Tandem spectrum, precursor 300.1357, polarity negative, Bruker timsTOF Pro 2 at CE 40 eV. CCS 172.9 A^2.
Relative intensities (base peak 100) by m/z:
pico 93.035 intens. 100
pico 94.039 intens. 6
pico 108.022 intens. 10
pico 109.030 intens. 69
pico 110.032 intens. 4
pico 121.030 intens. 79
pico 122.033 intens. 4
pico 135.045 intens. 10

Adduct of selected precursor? [M-H]-. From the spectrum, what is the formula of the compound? C16H19N3O3. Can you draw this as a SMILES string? C(C(C)C)n1nccc1NC(=O)C1COc2ccccc2O1.
